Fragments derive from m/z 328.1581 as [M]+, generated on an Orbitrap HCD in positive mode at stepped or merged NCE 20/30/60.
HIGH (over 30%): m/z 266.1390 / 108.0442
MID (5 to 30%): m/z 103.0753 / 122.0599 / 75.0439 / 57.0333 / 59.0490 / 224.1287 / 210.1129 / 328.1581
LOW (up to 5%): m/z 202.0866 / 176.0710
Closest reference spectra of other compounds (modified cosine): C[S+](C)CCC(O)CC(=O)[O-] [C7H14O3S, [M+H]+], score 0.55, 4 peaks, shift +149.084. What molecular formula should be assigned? C16H26NO4S+. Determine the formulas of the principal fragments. 266.1390 C14H20NO4+, 224.1287 C12H18NO3+, 122.0599 C7H8NO+, 108.0442 C6H6NO+, 103.0753 C5H11O2+, 75.0439 C3H7O2+, 59.0490 C3H7O+, 57.0333 C3H5O+. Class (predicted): Phenol ethers. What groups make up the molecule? amide, alcohol, benzene ring. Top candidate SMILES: CCOCC(O)COc1ccc(NC(=O)CC[S+](C)C)cc1. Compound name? Suplatast.
